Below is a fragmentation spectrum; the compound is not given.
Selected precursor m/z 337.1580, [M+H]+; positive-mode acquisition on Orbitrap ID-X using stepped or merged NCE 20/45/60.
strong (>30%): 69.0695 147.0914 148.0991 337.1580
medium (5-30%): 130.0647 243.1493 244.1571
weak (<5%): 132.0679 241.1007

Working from [M+H]+: M = 337.1580 - 1.0073 = 336.1507 Da.
Elemental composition C17H24N2O3S (-0.1 ppm, RDBE 7), picked from 24 formulas within 5 ppm.
Product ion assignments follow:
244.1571 C15H20N2O+, loss of C2H5O2S
243.1493 C15H19N2O+, loss of C2H6O2S
148.0991 C9H12N2+, loss of C8H13O3S
147.0914 C9H11N2+, loss of C8H14O3S
130.0647 C9H8N+, loss of C8H17NO3S
69.0695 C5H9+, loss of C12H16N2O3S
Interpreted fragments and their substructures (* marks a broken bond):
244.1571 *N1CCCc2ccc(NC(=O)C3CCCC3)cc21
243.1493 *N1CCCc2ccc(NC(=O)C3CCCC3)cc21
148.0991 *Nc1ccc2c(c1)N(*)CCC2
147.0914 *Nc1ccc2c(c1)N(*)CCC2
Solution: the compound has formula C17H24N2O3S and SMILES CCS(=O)(=O)N1CCCc2ccc(NC(=O)C3CCCC3)cc21.
